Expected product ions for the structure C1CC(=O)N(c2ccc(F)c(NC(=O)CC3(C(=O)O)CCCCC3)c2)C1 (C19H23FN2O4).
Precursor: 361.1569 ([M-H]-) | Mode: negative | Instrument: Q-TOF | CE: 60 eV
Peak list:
30-100% at m/z 193.078 [C10H10FN2O-].
5-30% at m/z 110.041 [C6H5FN-]; 137.052 [C7H6FN2-]; 149.051 [C8H6FN2-]; 163.066 [C9H8FN2-]; 165.083 [C9H10FN2-]; 175.067 [C10H8FN2-]; 175.075.
0-5% at m/z 84.046 [C4H6NO-]; 123.082 [C8H11O-]; 125.052 [C6H6FN2-]; 149.056; 154.054; 161.050 [C9H6FN2-]; 165.087.
